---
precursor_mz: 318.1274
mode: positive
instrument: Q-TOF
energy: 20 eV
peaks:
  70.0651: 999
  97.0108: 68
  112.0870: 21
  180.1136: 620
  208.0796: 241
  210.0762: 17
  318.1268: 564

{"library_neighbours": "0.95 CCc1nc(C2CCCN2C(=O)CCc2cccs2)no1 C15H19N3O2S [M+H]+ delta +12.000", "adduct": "[M+H]+", "candidate_formulas": "C16H19N3O2S (+1.0 ppm), C9H19N9S2 (-1.1 ppm), C14H21FNO4P (+2.8 ppm), C21H16FNO (-4.6 ppm); 48 CHNOPSFCl formulas within 10 ppm", "formula": "C16H19N3O2S", "precursor_ion": "C16H20N3O2S+", "fragments": "208.0796 C11H14NOS+, 180.1136 C9H14N3O+, 97.0108 C5H5S+, 70.0651 C4H8N+", "groups": "amide; pyrrolidine; thiophene", "smiles": "O=C(CCc1cccs1)N1CCCC1c1noc(C2CC2)n1"}
